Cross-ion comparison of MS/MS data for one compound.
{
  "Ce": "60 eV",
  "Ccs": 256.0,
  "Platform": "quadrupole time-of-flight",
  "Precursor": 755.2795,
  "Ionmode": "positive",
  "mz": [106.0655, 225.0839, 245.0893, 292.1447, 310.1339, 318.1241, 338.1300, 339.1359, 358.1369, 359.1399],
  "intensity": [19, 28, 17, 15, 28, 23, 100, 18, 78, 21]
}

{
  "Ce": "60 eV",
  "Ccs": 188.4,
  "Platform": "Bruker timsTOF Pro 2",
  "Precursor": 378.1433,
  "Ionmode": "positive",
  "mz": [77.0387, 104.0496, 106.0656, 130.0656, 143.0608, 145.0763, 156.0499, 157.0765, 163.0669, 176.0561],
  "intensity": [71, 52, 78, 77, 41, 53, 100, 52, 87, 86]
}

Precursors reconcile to 377.1361 from 755.2795 as [2M+H]+; 377.1360 from 378.1433 as [M+H]+.
Formula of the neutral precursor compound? C19H18F3N3O2
Assign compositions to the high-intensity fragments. from the [M+H]+ precursor, 176.0561 C7H7F3N2+; 156.0499 C7H6F2N2+; 130.0656 C9H8N+; 106.0656 C7H8N+; 77.0387 C6H5+
Which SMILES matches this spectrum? CC(=O)Nc1ccc(NC2CCN(c3ccccc3)C2=O)c(C(F)(F)F)c1
